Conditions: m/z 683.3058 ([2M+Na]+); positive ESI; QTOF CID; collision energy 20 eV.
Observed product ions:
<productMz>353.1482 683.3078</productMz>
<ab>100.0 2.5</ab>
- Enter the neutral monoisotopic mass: 330.1580
- Top-ranked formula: C18H22N2O4
